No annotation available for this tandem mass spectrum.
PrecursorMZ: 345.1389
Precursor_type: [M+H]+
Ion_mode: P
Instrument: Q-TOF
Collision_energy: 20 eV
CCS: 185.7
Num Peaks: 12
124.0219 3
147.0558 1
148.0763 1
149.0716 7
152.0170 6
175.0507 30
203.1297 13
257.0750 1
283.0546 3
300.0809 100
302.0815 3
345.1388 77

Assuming [M+H]+, subtracting the adduct gives 345.1389 - 1.0073 = 344.1316 Da for the neutral.
10 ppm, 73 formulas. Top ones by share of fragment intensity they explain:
C9H22ClFN8OS +1.9 ppm, 87%
C17H20N4O2S +2.7 ppm, 98%
C15H22FN2O4P +4.4 ppm, 86%
C14H18F2N4O4 +5.8 ppm, 91%
Formula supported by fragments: C17H20N4O2S, +2.7 ppm, RDBE 10.
Fragment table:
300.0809 C15H14N3O2S+, loss of dimethylamine or ethylamine (C2H7N)
283.0546 C15H11N2O2S+, loss of C2H10N2
175.0507 C9H7N2O2+, loss of C8H14N2S
152.0170 C7H6NOS+, loss of C10H15N3O
149.0716 C8H9N2O+, loss of C9H12N2OS
For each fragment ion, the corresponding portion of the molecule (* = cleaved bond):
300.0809 *Cc1ccc(C(N)=O)cc1NC(=O)c1scnc1C1CC1
283.0546 *Cc1ccc(C(*)=O)cc1NC(=O)c1scnc1C1CC1
175.0507 *Cc1ccc(C(N)=O)cc1NC(*)=O
152.0170 *C(=O)c1scnc1C1CC1
So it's CN(C)Cc1ccc(C(N)=O)cc1NC(=O)c1scnc1C1CC1, which fits C17H20N4O2S.
